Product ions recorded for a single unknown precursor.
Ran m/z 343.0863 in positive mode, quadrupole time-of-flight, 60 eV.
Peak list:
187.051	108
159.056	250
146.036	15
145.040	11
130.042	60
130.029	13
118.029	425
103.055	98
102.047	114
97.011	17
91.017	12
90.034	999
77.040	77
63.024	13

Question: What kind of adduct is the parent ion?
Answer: [M+H]+
Question: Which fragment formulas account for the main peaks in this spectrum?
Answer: 187.051 C10H7N2O2+, 159.056 C9H7N2O+, 118.029 C7H4NO+, 90.034 C6H4N+, 77.040 C6H5+
Question: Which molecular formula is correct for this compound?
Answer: C16H14N4O3S
Question: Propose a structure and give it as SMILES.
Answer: Cc1nnc(-c2cccc(C(=O)Nc3nc4c(s3)COCC4)c2)o1
